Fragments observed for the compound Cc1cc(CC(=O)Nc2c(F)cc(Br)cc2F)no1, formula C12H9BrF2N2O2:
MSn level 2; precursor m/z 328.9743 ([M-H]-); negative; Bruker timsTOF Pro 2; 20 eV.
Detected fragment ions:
78.9190,0.32 "Br-"
82.0294,0.11 "C4H4NO-"
96.0461,0.05
288.9623,1.00 "C12H6BrN2O2-"
310.9671,0.29
